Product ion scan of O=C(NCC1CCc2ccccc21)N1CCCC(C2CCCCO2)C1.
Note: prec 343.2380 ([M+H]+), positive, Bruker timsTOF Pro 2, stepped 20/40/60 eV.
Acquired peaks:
STRONG [above 30% of base peak]: 170.1544 [C10H20NO+], 196.1337 [C11H18NO2+], 343.2389 [C21H31N2O2+] | MEDIUM [5-30%]: 91.0550 [C7H7+], 110.0970 [C7H12N+], 131.0860 [C10H11+], 151.1121 [C10H15O+], 152.1439 [C10H18N+], 168.1388 [C10H18NO+] | WEAK [below 5%]: 70.0660 [C4H8N+], 79.0547 [C6H7+], 81.0705 [C6H9+], 84.0815 [C5H10N+], 93.0704 [C7H9+], 96.0813 [C6H10N+], 178.1233 [C11H16NO+]
CCS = 180.1
